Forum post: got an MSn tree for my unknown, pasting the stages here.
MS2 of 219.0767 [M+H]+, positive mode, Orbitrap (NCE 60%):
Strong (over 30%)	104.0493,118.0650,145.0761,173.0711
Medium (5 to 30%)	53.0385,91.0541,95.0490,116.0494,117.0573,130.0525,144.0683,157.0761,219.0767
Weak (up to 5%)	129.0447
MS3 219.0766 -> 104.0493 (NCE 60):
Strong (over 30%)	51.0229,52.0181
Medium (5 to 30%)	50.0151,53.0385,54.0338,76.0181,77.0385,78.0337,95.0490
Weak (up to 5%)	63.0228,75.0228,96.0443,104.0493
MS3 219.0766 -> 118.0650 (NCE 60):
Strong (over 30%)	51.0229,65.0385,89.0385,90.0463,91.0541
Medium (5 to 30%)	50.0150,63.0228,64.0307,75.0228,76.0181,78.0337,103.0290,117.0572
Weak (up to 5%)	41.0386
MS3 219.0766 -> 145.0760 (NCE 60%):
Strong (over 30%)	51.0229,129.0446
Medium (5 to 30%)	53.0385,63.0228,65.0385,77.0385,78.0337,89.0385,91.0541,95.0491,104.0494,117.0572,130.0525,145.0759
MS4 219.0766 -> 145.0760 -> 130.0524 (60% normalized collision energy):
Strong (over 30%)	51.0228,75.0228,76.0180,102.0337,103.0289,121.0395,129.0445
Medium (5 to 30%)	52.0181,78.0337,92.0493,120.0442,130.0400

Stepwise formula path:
C11H11N2O3+ -(C2H2O3)-> C9H9N2+ -(CH3)-> C8H6N2+
1. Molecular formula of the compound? C11H10N2O3
2. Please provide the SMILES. Cc1ccc2c(=O)c(C(=O)O)cn(C)c2n1
